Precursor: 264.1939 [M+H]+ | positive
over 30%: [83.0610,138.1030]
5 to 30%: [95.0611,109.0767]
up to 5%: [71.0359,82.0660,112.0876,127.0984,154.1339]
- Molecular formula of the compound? C12H21N7
- Give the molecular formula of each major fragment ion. 138.1030 C7H12N3+; 109.0767 C6H9N2+; 95.0611 C5H7N2+; 83.0610 C4H7N2+; 71.0359 CH3N4+
- Double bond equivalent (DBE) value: 6
- Elucidated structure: CCCCn1nnnc1CNCCn1cc(C)cn1
- MS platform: Bruker timsTOF Pro 2
- Collision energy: 40 eV
- CCS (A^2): 165.1
